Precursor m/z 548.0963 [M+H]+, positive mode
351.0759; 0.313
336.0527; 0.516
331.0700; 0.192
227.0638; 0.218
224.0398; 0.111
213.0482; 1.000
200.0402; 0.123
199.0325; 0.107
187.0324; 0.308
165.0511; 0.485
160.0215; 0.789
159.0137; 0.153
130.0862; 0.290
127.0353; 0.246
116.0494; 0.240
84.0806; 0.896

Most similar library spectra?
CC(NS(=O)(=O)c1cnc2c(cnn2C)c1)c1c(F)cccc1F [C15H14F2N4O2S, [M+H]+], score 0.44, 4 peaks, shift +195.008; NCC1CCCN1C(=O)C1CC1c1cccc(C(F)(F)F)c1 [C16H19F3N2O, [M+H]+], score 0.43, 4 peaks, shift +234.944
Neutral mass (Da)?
547.0891
Formula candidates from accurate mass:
C23H20F2N5O5PS (-0.1 ppm), C23H21N3O11S (-1.2 ppm), C24H23Cl2F4N3OS (+2.8 ppm), C36H10FN5O (+3.8 ppm); 329 CHNOPSFCl formulas within 5 ppm
From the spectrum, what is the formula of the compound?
C23H20F2N5O5PS
Main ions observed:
331.0700 C20H12FN2S+; 213.0482 C12H9N2S+; 199.0325 C11H7N2S+; 187.0324 C10H7N2S+; 160.0215 C9H6NS+
Elucidated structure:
CC(c1nc(-c2ccc(C#N)cc2)cs1)C(Cn1cncn1)(OCOP(=O)(O)O)c1ccc(F)cc1F
Name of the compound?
Fosravuconazole
Which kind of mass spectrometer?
Orbitrap ID-X
CE:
60% (normalized)
